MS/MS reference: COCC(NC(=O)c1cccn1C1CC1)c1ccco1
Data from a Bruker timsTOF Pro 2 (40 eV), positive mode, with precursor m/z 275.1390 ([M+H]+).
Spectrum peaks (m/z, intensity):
67.0537 (15), 79.0536 (22), 95.0487 (37), 97.0645 (15), 106.0652 (100), 108.0811 (20), 125.0596 (21), 134.0612 (16)
CCS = 158.9
